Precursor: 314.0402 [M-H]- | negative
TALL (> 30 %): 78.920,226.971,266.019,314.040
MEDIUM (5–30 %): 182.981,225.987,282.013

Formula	C13H18BrNO3
Fragments	282.013 C12H13BrNO2-, 266.019 C12H13BrNO-, 78.920 Br-
Smiles	Cc1cc(C(=O)NC(C)(CO)CO)c(C)cc1Br
Name	4-bromo-N-(1,3-dihydroxy-2-methylpropan-2-yl)-2,5-dimethylbenzamide
Instrument	Bruker timsTOF Pro 2
Collision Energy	20/40/60 eV combined
Ccs	166.7
